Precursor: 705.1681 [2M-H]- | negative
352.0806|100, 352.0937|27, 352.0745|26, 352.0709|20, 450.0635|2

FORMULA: C15H19N3O3S2
INSTRUMENT: Bruker timsTOF Pro 2
COLLISION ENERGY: 20 eV
CCS: 249.6
